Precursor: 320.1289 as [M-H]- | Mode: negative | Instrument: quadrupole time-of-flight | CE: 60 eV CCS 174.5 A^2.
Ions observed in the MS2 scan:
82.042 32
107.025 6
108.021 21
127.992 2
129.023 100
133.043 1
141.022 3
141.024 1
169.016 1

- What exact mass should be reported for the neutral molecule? 321.1356
- Assigned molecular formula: C15H20ClN5O
- Peak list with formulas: 129.023 C5H6ClN2-, 108.021 C4H2N3O-, 107.025 C5H3N2O-, 82.042 C3H4N3-
- Structure, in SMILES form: Cc1nn(CC(=O)Nc2ccnn2C(C)C2CC2)c(C)c1Cl
